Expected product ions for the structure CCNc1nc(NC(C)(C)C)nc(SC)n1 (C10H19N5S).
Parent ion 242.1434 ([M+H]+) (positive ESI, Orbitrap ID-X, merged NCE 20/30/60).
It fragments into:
186.0810   100 (C6H12N5S+), 242.1438   56 (C10H20N5S+), 91.0324   16, 71.0603   15, 96.0555   13, 68.0242   13, 43.0291   9, 116.0277   7
